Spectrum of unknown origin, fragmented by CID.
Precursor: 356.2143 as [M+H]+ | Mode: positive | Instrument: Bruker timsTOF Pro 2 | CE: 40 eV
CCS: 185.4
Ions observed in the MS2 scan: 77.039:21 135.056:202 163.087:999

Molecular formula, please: C21H26FN3O. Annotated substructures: amide, benzene ring, pyrazole, aryl fluoride. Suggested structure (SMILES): CCn1nc(C(=O)NC2(C(C)(C)c3ccc(F)cc3)CC2)cc1C1CC1.
